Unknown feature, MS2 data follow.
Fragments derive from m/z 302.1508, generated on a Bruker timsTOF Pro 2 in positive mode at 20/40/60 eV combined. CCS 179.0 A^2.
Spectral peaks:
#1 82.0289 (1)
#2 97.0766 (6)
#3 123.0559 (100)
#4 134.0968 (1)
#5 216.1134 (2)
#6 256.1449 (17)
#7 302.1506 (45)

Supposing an [M+H]+ ion, M works out to 302.1508 - 1.0073 = 301.1435 Da.
Formula: C16H19N3O3, +2.9 ppm, RDBE 9 (one of 30 candidates at 10 ppm).
Consistent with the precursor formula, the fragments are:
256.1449 C15H18N3O+, loss of formic acid (or H2O + CO) (CH2O2)
123.0559 C6H7N2O+, loss of C10H13NO2
97.0766 C5H9N2+, loss of C11H11NO3
The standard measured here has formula C16H19N3O3 and structure Cc1c(C(=O)Nc2ccc(C(C)(C)C(=O)O)cc2)cnn1C.
